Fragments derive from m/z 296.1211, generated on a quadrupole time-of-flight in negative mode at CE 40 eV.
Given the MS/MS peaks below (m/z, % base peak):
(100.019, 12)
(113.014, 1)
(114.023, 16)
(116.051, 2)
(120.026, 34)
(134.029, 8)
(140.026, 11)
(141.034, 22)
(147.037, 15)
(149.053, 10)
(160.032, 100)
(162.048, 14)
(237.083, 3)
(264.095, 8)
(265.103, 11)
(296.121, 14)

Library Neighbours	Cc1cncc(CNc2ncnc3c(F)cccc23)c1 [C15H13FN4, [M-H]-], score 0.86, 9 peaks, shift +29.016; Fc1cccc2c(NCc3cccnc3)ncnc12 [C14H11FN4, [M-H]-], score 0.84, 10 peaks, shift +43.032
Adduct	[M-H]-
Formula	C17H16FN3O
Fragments	265.103 C16H12FN3-, 264.095 C16H11FN3-, 162.048 C8H5FN3-, 160.032 C8H3FN3-, 149.053 C8H6FN2-, 147.037 C8H4FN2-, 140.026 C8H2N3-
Smiles	COCc1cccc(CNc2ncnc3c(F)cccc23)c1
